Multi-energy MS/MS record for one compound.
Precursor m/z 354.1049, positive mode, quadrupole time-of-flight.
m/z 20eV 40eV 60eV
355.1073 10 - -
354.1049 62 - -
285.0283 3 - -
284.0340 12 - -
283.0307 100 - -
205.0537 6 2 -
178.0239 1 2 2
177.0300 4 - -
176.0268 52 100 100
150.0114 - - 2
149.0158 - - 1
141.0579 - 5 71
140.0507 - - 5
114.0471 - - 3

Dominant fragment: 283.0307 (C12H12ClN2O2S+) at low energy, 176.0268 (C10H7ClN+) at high energy.
ADDUCT: [M+H]+
FRAGMENTS: 283.0307 C12H12ClN2O2S+, 176.0268 C10H7ClN+, 141.0579 C10H7N+
FORMULA: C16H20ClN3O2S
SMILES: O=S(=O)(CCNCc1ccc(Cl)c2cccnc12)N1CCCC1
